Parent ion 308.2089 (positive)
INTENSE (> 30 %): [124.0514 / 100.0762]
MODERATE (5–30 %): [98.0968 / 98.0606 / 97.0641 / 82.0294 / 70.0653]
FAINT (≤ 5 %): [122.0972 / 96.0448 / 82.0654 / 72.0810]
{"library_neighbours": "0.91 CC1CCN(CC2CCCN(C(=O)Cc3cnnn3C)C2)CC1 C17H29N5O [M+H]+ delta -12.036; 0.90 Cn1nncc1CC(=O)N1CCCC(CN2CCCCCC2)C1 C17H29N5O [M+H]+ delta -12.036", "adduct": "[M+H]+", "candidate_formulas": "C12H26FN5O3 (-1.1 ppm), C15H25N5O2 (+2.6 ppm), C15H33NOS2 (+4.1 ppm), C10H23F2N9 (-9.2 ppm); 9 CHNOPSFCl formulas within 10 ppm", "formula": "C15H25N5O2", "diagnostic_ions": "100.0762 = methylene-morpholinium", "smiles": "Cn1nncc1CC(=O)N1CCCC(CN2CCOCC2)C1", "name": "2-(1-methyl-1H-1,2,3-triazol-5-yl)-1-[(3S)-3-[(morpholin-4-yl)methyl]piperidin-1-yl]ethan-1-one", "instrument": "Bruker timsTOF Pro 2", "collision_energy": "60 eV", "ccs": "166.0"}
